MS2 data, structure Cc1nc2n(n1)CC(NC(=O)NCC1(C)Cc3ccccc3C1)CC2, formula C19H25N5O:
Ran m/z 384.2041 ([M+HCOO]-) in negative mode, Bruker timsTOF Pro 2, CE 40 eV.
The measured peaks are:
96.057 | 10.2 C4H6N3-; 110.072 | 3.1 C5H8N3-; 151.099 | 100.0 C7H11N4-; 338.198 | 2.3 C19H24N5O-; 338.205 | 2.1
Ion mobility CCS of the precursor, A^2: 202.6
